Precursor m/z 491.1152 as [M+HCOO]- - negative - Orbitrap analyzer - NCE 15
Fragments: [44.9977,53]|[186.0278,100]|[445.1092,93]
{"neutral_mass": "446.1166", "formula": "C22H15F5N4O", "neutral_losses": "CH2O2 (formic acid from the adduct) to 445.1092", "smiles": "n1c(C(F)(F)F)n(Cc2ccc(C(=O)NCc3ccc(F)cc3F)cc2)c2ncccc12", "name": "N-[(2,4-DIFLUOROPHENYL)METHYL]-4-{[2-(TRIFLUOROMETHYL)-3H-IMIDAZO[4,5-B]PYRIDIN-3-YL]METHYL}BENZAMIDE"}
